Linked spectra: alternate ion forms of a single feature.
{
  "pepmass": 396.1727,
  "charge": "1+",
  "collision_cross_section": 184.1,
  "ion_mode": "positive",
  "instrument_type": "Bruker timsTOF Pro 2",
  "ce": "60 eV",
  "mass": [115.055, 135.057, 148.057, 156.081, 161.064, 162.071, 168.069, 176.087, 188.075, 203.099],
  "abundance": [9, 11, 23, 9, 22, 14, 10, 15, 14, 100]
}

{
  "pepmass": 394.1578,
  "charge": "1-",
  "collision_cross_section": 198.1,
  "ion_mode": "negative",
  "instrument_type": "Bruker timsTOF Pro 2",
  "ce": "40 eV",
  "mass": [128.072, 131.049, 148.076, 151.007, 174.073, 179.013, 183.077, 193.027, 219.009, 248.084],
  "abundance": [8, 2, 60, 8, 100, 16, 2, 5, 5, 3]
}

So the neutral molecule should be 395.1654 from 396.1727 as [M+H]+; 395.1651 from 394.1578 as [M-H]-.
formula	C22H22FN3O3
fragments	from the [M-H]- precursor, 174.073 C11H9FN-, 148.076 C9H10NO-
smiles	Cc1cnn(-c2ccc(C(C)NC(=O)CCc3ccc(C(=O)O)cc3)cc2F)c1
name	4-[2-({1-[3-fluoro-4-(4-methyl-1H-pyrazol-1-yl)phenyl]ethyl}carbamoyl)ethyl]benzoic acid
